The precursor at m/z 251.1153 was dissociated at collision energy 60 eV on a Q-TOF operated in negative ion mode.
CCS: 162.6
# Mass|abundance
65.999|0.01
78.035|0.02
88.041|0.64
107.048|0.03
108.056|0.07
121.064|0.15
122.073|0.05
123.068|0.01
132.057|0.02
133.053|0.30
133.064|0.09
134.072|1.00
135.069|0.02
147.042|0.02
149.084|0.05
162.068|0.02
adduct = [M-H]-
candidate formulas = C11H16N4O3 (+1.3 ppm), C8H17FN4O4 (-3.2 ppm), C9H21N2O4P (-5.2 ppm), C11H19ClF2N2 (+8.3 ppm); 11 CHNOPSFCl formulas within 10 ppm
formula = C11H16N4O3
fragments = 134.072 C7H8N3-, 133.053 C6H5N4-, 122.073 C6H8N3-, 108.056 C5H6N3-, 88.041 C3H6NO2-
groups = carboxylic acid, amide
smiles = O=C(O)CN(C)C(=O)Cc1nc(C2CC2)nn1C
name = 2-[2-(3-cyclopropyl-1-methyl-1H-1,2,4-triazol-5-yl)-N-methylacetamido]acetic acid
